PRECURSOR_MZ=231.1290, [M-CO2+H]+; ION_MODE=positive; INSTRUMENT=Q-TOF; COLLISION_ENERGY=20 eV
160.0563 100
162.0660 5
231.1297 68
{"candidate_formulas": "C15H15FN2O2 (-0.7 ppm), C12H19ClF4 (+1.5 ppm), C8H20F2N4S2 (+6.6 ppm), C15H18N2OS (-8.9 ppm), C11H11FN8 (+9.1 ppm); 27 CHNOPSFCl formulas within 10 ppm", "formula": "C15H15FN2O2", "fragments": "160.0563 C10H7FN+", "smiles": "O=C(O)C1CCCN1Cc1ccc(F)c2cccnc12"}
